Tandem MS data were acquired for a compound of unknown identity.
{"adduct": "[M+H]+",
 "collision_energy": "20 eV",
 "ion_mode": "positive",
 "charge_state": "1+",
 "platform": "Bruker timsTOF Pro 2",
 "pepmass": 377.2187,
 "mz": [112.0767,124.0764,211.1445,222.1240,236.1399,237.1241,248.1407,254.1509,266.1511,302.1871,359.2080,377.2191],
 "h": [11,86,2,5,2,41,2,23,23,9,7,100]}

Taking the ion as [M+H]+, the neutral mass is 377.2187 - 1.0073 = 376.2114 Da.
Mass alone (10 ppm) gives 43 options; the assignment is C19H28N4O4, error +1.0 ppm, RDBE 8.
Fragment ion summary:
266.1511 C13H20N3O3+, loss of C6H9NO
254.1509 C12H20N3O3+, loss of C7H9NO
237.1241 C12H17N2O3+, loss of C7H12N2O
124.0764 C7H10NO+, loss of C12H19N3O3
112.0767 C6H10NO+, loss of C13H19N3O3
Bond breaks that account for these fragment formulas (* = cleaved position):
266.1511 *CNC(=O)c1c2c(nn1CCOC)C(C)OC(C)C2
254.1509 *NC(=O)c1c2c(nn1CCOC)C(C)OC(C)C2
237.1241 *C(=O)c1c2c(nn1CCOC)C(C)OC(C)C2
124.0764 *Cc1oc(CC)nc1C
Our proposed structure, C(=O)(NCc1oc(CC)nc1C)c1c2c(nn1CCOC)C(C)OC(C)C2, matches the formula C19H28N4O4.
